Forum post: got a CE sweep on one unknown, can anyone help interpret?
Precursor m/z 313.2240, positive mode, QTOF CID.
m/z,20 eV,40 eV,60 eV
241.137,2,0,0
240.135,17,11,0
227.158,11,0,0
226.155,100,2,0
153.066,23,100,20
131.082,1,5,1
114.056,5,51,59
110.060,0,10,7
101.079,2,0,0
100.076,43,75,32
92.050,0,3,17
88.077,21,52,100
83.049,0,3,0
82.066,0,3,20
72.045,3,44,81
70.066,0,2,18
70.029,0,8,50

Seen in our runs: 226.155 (C11H20N3O2+) tops the low-energy scan, 88.077 (C4H10NO+) tops the high-energy scan.
{"adduct": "[M+H]+", "fragments": "240.135 C11H18N3O3+; 226.155 C11H20N3O2+; 153.066 C7H9N2O2+; 114.056 C5H8NO2+; 100.076 C5H10NO+; 92.050 C6H6N+; 88.077 C4H10NO+; 82.066 C5H8N+", "formula": "C15H28N4O3", "smiles": "CCN(CC)C(=O)N1CCC(NC(=O)N2CCOCC2)CC1"}
